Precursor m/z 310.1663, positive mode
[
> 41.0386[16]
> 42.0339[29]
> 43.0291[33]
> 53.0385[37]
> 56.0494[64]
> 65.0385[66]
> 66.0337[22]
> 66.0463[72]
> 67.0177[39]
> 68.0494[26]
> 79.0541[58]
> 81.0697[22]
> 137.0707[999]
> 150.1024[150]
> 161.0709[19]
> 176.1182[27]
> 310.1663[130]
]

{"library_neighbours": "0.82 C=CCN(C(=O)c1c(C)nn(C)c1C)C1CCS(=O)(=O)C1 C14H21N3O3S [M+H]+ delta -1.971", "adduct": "[M+H]+", "neutral_mass": "309.1590", "candidate_formulas": "C17H19N5O (+0.2 ppm), C14H28FNOS2 (-2.0 ppm), C14H20FN5O2 (-3.5 ppm), C16H23NO5 (+4.5 ppm); 10 CHNOPSFCl formulas within 5 ppm", "formula": "C17H19N5O", "fragments": "150.1024 C8H12N3+, 137.0707 C7H9N2O+, 67.0177 C4H3O+, 56.0494 C3H6N+", "smiles": "c1ccc2ncn(C3CN(C(=O)c4c(C)nn(C)c4C)C3)c2c1", "instrument": "Orbitrap ID-X, MSn scans merged into one pseudo-MS2", "collision_energy": "stepped or merged NCE 20/30/40/45/60"}
